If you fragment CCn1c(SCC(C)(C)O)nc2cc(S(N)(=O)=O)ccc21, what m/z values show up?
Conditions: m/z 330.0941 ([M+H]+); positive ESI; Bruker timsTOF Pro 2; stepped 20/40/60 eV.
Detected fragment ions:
149.0176 11
150.0252 20
178.0563 4 C9H10N2S+
228.9983 20
230.0060 22 C7H8N3O2S2+
256.0218 13 C9H10N3O2S2+
257.0294 21
258.0373 43 C9H12N3O2S2+
312.0851 100 C13H18N3O2S2+
330.0947 70 C13H20N3O3S2+
Ion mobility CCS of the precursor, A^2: 179.0
